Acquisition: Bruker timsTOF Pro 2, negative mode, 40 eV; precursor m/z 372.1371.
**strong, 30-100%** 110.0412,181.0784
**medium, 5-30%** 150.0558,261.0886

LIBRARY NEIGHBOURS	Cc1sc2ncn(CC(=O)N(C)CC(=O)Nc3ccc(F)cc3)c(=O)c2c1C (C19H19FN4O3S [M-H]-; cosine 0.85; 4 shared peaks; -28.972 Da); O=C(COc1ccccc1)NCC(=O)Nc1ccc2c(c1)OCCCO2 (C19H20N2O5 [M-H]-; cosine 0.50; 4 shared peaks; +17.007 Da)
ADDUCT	[M-H]-
FORMULA	C19H20FN3O4
FRAGMENTS	261.0886 C13H13N2O4-; 181.0784 C9H10FN2O-; 150.0558 C8H8NO2-; 110.0412 C6H5FN-
SMILES	CN(CC(=O)Nc1cccc(F)c1)C(=O)CN1C(=O)C2CC=CCC2C1=O
